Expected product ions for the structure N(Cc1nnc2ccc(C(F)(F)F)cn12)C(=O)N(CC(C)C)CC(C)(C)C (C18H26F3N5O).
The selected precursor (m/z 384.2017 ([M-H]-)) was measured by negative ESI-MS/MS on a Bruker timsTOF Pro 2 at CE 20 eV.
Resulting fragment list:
>30%: 186.0309 / 338.1321 [C16H17F3N4O-] / 338.1494 / 384.1980 [C18H25F3N5O-] | 5-30%: 96.9948 / 342.1240 / 351.0682 | <5%: 169.0400 / 303.1397
CCS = 195.7
